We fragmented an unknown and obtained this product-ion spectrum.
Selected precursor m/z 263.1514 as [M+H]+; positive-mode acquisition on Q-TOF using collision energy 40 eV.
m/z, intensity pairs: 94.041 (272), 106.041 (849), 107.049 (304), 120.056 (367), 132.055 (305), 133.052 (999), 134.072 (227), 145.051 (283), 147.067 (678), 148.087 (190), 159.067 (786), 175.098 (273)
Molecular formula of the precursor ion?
C13H19N4O2+
Give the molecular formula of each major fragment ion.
159.067 C8H7N4+; 133.052 C6H5N4+; 106.041 C5H4N3+
Assignment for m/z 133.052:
C6H5N4+
Formula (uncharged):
C13H18N4O2
IHD?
7
Candidate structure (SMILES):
COCC1CN(c2cnc(C#N)cn2)CC(C)(C)O1
